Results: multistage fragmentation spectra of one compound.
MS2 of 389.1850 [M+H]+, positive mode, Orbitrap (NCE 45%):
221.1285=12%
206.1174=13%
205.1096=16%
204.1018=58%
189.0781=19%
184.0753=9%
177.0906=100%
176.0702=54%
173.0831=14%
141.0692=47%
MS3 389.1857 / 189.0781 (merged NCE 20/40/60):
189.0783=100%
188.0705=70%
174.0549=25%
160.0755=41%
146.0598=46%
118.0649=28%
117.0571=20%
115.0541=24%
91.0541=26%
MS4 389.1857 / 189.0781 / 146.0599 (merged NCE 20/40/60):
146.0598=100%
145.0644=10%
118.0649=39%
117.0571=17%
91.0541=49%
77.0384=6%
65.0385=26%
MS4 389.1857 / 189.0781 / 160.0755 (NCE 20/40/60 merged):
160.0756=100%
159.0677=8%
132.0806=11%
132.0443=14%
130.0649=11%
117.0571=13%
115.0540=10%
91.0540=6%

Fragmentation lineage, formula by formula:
C24H25N2O3+, minus C13H14NO gives C11H11NO2+, minus C2H3O gives C9H8NO+
C24H25N2O3+, minus C13H14NO gives C11H11NO2+, minus CHO gives C10H10NO+
1. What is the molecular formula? C24H24N2O3
2. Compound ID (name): N'-(6,7-dimethoxy-3,4-dihydro-1(2H)-naphthalenylidene)-2-(1-naphthyl)acetohydrazide
3. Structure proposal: COc1cc2c(cc1OC)C(=NNC(=O)Cc1cccc3ccccc13)CCC2
